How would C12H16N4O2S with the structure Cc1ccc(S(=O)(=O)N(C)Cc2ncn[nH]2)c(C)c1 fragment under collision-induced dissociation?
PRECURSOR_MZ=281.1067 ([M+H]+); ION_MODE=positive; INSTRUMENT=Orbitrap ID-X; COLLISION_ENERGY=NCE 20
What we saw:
m/z (Th),rel. int.,label
111.0665,33,C4H7N4+
123.0804,35,
133.0760,14,
169.0318,69,C8H9O2S+
175.0285,100,C4H7N4O2S+
200.0740,12,C9H14NO2S+
238.0645,17,
281.1068,83,C12H17N4O2S+
